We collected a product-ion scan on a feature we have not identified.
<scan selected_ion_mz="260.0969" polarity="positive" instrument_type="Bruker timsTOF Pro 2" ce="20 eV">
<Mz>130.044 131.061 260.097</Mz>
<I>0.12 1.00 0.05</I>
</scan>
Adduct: [M+H]+
Formula: C12H13N5S
Smiles: CCc1nsc(NCc2ccc3[nH]cnc3c2)n1
